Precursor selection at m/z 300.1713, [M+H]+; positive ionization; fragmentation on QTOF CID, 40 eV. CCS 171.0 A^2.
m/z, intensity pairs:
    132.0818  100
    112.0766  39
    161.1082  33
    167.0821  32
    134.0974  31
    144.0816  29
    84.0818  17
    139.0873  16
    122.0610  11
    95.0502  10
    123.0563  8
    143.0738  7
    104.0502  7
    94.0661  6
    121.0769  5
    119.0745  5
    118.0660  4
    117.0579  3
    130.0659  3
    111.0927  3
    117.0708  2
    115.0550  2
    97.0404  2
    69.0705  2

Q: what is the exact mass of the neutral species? 299.1634. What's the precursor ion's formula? C17H22N3O2+. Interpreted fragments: 161.1082 C10H13N2+, 132.0818 C9H10N+, 112.0766 C6H10NO+. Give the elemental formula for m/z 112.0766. C6H10NO+. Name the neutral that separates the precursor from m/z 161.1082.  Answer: C7H9NO2. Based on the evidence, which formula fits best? C17H21N3O2. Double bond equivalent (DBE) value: 9. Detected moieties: amide, lactam, pyridine. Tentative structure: O=C1CCCCC(C(=O)N2CCC=C(c3ccncc3)C2)N1.
